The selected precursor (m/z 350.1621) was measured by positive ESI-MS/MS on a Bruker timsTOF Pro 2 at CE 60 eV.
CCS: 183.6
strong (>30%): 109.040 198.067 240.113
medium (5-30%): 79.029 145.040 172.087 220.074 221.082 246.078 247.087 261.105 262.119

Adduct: [M+H]+
Neutral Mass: 349.1539
Precursor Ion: C19H20N5O2+
Fragments: 240.113 C14H14N3O+; 198.067 C11H8N3O+; 109.040 C5H5N2O+
Formula: C19H19N5O2
Rdbe: 13
Groups: amide; methoxy; benzene ring; imidazole
Smiles: COc1cncc(C(=O)Nc2ccccc2-c2ncc3n2CCCC3)n1
